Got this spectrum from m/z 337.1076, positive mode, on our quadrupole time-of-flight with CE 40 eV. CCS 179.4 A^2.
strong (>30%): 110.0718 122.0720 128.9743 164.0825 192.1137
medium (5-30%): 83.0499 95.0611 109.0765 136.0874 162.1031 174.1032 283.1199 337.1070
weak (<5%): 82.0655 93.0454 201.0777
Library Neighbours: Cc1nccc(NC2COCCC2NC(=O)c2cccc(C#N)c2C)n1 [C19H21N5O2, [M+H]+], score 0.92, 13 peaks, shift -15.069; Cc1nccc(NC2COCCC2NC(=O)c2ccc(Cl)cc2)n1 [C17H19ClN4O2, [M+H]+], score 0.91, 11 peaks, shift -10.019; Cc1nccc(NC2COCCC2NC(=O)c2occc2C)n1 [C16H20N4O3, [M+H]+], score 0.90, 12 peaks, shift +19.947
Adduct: [M+H]+
Candidate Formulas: C13H14ClFN8 (-3.2 ppm), C10H17FN6O4S (-3.8 ppm), C15H17ClN4O3 (+4.2 ppm), C9H15F2N8O2P (-6.1 ppm), C15H20Cl2F2N2 (+9.4 ppm); 91 CHNOPSFCl formulas within 10 ppm
Formula: C15H17ClN4O3
Groups: amide; furan; pyrimidine; aryl chloride
Smiles: Cc1nccc(NC2COCCC2NC(=O)c2ccoc2Cl)n1
